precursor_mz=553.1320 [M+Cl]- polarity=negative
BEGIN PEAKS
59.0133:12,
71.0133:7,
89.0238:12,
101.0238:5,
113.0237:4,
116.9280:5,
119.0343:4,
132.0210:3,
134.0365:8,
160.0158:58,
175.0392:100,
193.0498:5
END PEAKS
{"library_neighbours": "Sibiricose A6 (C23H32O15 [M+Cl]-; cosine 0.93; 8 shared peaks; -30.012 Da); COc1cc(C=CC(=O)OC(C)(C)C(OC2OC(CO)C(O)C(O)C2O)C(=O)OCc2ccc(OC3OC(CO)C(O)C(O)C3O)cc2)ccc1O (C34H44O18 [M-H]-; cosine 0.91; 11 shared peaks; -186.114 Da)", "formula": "C22H30O14", "precursor_ion": "C22H30ClO14-", "fragments": "175.0392 C10H7O3-; 160.0158 C9H4O3-; 134.0365 C8H6O2-; 89.0238 C3H5O3-; 59.0133 C2H3O2-", "rdbe": "8", "name": "Sibiricose A5", "smiles": "COc1cc(C=CC(=O)OC2C(O)C(CO)OC2(CO)OC2OC(CO)C(O)C(O)C2O)ccc1O", "instrument": "Orbitrap ID-X", "collision_energy": "NCE 60"}
